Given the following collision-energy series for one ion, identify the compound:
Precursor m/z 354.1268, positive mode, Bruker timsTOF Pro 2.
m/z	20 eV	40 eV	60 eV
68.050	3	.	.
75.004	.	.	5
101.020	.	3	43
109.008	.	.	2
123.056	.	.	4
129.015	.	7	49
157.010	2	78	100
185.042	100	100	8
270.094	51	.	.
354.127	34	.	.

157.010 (C7H3F2O2+) becomes the base peak at high energy, while 185.042 (C9H7F2O2+) holds that role at low energy.
Q: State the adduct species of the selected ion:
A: [M+H]+
Q: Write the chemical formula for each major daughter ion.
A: 270.094 C13H14F2NO3+, 185.042 C9H7F2O2+, 157.010 C7H3F2O2+, 129.015 C6H3F2O+, 101.020 C5H3F2+
Q: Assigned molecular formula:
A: C16H17F2N3O4
Q: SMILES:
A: CCOc1ccc(F)c(C(=O)N2CC(O)CC2c2nc(C)no2)c1F
